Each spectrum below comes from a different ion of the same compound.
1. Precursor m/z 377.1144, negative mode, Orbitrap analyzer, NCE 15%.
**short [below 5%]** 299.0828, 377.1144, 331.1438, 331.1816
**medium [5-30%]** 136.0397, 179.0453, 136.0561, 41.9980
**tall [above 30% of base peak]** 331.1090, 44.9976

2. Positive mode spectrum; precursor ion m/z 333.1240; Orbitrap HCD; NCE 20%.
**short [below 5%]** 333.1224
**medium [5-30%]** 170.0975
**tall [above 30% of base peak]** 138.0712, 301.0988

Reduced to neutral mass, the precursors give 332.1162 from 377.1144 as [M+HCOO]-; 332.1167 from 333.1240 as [M+H]+.
Best-fit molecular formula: C17H17FN2O4
Fragmentation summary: from the [M+H]+ precursor, 301.0988 C16H14FN2O3+; 170.0975 C9H13FNO+; 138.0712 C8H9FN+
Top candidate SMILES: COC(CNC(=O)Nc1ccc2c(c1)OCO2)c1cccc(F)c1
